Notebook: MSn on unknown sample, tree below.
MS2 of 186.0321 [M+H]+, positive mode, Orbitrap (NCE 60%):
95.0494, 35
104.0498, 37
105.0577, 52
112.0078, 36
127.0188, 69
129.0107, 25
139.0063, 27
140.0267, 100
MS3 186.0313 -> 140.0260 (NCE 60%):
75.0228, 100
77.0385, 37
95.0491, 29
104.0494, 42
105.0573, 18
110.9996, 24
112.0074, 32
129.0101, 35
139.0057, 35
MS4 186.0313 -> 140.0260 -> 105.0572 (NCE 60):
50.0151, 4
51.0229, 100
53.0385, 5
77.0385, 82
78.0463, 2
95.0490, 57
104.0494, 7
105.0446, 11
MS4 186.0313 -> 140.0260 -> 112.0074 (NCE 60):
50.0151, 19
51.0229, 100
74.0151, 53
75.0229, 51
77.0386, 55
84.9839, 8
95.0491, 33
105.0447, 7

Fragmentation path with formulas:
C8H9ClNO2+ -(CH2O2)-> C7H7ClN+ -(Cl)-> C7H7N+
C8H9ClNO2+ -(CH2O2)-> C7H7ClN+ -(CH2N)-> C6H5Cl+
Q: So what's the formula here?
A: C8H8ClNO2
Q: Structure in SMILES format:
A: O=C(O)CNc1ccc(Cl)cc1
